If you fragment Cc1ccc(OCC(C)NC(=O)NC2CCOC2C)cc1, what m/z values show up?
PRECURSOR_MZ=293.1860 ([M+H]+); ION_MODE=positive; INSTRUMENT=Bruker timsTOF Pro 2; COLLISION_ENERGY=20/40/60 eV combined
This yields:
293.1866 | 50
185.1289 | 11
166.1235 | 100
155.1186 | 4
149.0968 | 20
121.0652 | 30
109.0649 | 5
107.0493 | 8
102.0917 | 54
101.0713 | 4
93.0698 | 7
91.0543 | 27
85.0650 | 9
84.0808 | 18
79.0542 | 4
77.0387 | 8
72.0810 | 4
